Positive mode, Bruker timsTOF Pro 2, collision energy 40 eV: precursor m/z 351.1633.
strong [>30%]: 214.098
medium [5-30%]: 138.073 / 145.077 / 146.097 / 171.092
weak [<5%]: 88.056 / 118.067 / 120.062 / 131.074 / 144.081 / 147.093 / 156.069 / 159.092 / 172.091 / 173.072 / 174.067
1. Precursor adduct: [M+H]+
2. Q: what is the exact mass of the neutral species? 350.1554
3. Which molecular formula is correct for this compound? C17H20F2N4O2
4. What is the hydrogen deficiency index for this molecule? 9
5. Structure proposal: Cc1ccc(-n2nc(NC(=O)N3CCOCC(F)(F)C3)cc2C)cc1
